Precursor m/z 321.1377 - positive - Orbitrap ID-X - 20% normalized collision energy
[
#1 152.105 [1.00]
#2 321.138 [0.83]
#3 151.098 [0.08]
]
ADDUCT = [M+H]+
NEUTRAL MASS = 320.1307
FORMULA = C15H20N4O2S
FRAGMENTS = 152.105 C7H12N4+; 151.098 C7H11N4+
SMILES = Cc1ccc(S(=O)(=O)NCc2ccnc(N(C)C)n2)cc1C
